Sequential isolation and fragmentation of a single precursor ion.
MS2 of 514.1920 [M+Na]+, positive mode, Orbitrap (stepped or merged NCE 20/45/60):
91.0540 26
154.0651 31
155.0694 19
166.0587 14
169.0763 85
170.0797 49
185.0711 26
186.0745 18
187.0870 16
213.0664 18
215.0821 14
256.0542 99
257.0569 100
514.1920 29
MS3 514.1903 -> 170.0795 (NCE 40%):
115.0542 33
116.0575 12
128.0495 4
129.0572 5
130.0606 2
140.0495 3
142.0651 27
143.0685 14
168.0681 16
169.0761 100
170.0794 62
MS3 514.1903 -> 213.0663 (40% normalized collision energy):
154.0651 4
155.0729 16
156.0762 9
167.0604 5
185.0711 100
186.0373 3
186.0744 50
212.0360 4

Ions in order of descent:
C22H29N5NaO8+ -(C10H20N3NaO6)-> C12H9N2O2+
Formula: C22H29N5O8
Smiles: CCOC(=O)C=CC(=O)N(CC(N)=O)NC(=O)C(C)NC(=O)C(C)NC(=O)OCc1ccccc1
